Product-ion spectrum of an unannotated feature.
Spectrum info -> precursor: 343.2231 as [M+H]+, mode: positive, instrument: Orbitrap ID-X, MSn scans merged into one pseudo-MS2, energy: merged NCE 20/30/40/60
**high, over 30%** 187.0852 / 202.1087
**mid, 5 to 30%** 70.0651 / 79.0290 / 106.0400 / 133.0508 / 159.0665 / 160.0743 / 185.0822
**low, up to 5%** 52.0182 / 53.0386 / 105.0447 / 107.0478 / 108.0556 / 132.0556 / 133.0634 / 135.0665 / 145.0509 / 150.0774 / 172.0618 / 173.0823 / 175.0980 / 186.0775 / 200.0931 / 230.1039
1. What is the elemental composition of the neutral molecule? C18H26N6O
2. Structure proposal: c1nc(N2CCCC2C(=O)NCC2CCCCC2)c2ncn(C)c2n1
